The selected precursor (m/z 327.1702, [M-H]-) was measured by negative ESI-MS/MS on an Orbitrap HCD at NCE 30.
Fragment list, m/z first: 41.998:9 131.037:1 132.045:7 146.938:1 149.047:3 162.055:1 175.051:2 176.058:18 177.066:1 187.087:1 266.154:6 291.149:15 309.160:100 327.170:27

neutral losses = H2O (water) to 309.160; H4O2 (two waters) to 291.149
formula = C19H24N2O3
rdbe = 9
groups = amide, phenol, alcohol, secondary amine, benzene ring
name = labetalol
smiles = CC(CCc1ccccc1)NCC(O)c1ccc(O)c(C(N)=O)c1
